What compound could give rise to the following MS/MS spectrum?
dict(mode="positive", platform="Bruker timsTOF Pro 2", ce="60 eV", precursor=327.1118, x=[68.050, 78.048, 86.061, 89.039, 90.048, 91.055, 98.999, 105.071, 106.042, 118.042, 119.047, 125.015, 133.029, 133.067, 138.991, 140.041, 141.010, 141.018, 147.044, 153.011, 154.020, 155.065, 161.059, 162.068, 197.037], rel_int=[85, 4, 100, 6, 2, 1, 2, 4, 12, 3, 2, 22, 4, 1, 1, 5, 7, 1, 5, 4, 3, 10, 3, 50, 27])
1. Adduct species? [M+H]+
2. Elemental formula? C15H19ClN2O4
3. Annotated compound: N-[2-(8-chloro-2,3-dihydro-1,4-benzodioxin-6-yl)ethyl]-4-hydroxypyrrolidine-2-carboxamide
4. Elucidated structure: O=C(NCCc1cc(Cl)c2c(c1)OCCO2)C1CC(O)CN1
